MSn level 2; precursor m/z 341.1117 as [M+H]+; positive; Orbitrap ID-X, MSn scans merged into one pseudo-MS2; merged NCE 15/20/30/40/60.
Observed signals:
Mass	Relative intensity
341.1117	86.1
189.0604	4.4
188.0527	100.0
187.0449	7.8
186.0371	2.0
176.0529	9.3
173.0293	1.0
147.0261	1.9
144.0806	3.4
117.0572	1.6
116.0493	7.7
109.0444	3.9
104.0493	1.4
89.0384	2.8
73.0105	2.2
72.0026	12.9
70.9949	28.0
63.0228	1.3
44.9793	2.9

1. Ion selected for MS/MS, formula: C19H18FN2OS+
2. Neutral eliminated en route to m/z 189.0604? C8H7FNO
3. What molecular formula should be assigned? C19H17FN2OS
4. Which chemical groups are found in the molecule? amide, benzene ring, thiazole, aryl fluoride
5. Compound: 2-(3-FLUOROPHENYL)-N-{[4-(4-METHYL-1,3-THIAZOL-2-YL)PHENYL]METHYL}ACETAMIDE
6. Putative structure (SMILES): Cc1csc(-c2ccc(CNC(=O)Cc3cccc(F)c3)cc2)n1
